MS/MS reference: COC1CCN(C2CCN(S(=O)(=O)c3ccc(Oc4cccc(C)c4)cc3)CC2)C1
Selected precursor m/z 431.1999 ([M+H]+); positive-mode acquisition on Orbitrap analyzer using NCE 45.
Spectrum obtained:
#m/z (Th) | INTENSITY | Annotation
70.0650 | 7 | C4H8N+
82.0650 | 12 | C5H8N+
102.0912 | 9 | C5H12NO+
110.0964 | 3 | C7H12N+
155.0855 | 10 | C12H11+
168.0572 | 2 | C12H8O+
183.0808 | 2 | C13H11O+
199.0754 | 20 | 
201.0911 | 6 | 
211.0867 | 41 | 
247.0422 | 100 | C13H11O3S+
276.0692 | 2 | C14H14NO3S+
330.1162 | 2 | C18H20NO3S+
